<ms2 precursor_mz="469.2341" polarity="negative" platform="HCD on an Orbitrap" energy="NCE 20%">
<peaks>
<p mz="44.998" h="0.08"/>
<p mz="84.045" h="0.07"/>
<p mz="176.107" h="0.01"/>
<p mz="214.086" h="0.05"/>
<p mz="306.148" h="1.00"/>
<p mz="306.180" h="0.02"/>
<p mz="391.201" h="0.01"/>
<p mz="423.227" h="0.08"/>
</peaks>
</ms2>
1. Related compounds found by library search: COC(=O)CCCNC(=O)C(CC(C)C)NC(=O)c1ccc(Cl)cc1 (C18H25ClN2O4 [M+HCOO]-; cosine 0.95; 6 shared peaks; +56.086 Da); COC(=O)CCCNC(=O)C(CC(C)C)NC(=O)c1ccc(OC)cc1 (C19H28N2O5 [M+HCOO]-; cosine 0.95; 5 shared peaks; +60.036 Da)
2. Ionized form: [M+HCOO]-
3. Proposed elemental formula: C25H32N2O4
4. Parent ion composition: C26H33N2O6-
5. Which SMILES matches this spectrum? COC(=O)CCCNC(=O)C(Cc1ccccc1)NC(=O)c1ccc(C(C)(C)C)cc1
